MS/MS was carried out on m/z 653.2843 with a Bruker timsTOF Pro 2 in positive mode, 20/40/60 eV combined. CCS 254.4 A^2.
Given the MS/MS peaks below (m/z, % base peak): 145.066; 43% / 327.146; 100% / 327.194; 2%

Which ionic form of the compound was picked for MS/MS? [2M+H]+. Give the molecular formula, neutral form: C17H18N4O3. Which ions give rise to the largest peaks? 327.146 C17H19N4O3+, 145.066 C10H9O+. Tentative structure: Cc1nnc2n1CC(C(=O)O)N(C(=O)c1cccc3c1CCC3)C2.
